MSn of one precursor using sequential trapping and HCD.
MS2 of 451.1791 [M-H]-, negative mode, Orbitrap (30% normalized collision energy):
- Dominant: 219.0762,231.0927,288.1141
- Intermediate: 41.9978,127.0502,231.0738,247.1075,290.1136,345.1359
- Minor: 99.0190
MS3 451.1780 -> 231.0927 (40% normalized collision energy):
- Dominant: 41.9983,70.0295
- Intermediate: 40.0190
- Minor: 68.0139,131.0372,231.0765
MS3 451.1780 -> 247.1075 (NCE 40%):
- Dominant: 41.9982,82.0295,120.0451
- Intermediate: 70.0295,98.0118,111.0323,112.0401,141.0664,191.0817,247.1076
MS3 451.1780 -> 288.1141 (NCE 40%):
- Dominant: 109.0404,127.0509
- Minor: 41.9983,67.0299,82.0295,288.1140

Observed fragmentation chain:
C24H24FN4O4- -(C11H9FN2O)-> C13H15N2O3-
formula	C24H25FN4O4
smiles	COc1ccccc1CN1C(=O)NC(CCC(=O)NCCc2c[nH]c3ccc(F)cc23)C1=O
